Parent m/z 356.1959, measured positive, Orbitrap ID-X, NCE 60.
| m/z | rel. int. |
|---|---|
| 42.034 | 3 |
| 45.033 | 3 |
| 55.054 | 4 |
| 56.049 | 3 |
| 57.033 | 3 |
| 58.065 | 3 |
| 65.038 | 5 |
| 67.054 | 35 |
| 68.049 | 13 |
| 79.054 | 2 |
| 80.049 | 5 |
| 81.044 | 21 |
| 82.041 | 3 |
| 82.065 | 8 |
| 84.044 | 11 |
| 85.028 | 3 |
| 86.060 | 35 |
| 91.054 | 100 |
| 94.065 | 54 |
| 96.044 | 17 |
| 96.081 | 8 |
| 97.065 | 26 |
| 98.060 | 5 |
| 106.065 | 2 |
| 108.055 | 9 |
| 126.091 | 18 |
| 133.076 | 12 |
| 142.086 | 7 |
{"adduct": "[M+H]+", "formula": "C20H25N3O3", "fragments": "126.091 C7H12NO+; 97.065 C6H9O+; 96.044 C5H6NO+; 94.065 C6H8N+; 91.054 C7H7+; 86.060 C4H8NO+; 81.044 C4H5N2+; 67.054 C5H7+"}
